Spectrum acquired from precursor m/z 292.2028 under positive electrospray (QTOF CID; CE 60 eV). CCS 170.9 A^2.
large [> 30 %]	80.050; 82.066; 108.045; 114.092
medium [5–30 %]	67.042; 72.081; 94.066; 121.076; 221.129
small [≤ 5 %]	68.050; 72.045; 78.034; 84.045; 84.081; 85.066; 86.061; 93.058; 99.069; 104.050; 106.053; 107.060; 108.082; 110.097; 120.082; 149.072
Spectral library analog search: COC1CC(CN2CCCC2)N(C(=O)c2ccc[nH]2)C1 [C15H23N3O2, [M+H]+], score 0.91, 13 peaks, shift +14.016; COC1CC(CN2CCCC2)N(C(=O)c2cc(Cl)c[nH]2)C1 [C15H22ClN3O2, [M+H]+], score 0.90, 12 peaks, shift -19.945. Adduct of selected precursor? [M+H]+. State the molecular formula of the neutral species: C16H25N3O2. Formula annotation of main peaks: 121.076 C7H9N2+, 114.092 C6H12NO+, 108.045 C6H6NO+, 82.066 C5H8N+, 80.050 C5H6N+. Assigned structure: COC1CC(CN2CCCC2)N(C(=O)c2[nH]ccc2C)C1.
